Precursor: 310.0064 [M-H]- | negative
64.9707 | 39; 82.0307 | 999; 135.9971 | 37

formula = C12H10ClN3O3S
smiles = Cc1cnc(CNS(=O)(=O)c2cccc(Cl)c2C#N)o1
name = 3-chloro-2-cyano-N-[(5-methyl-1,3-oxazol-2-yl)methyl]benzene-1-sulfonamide
instrument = Bruker timsTOF Pro 2
collision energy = 40 eV
ccs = 162.1
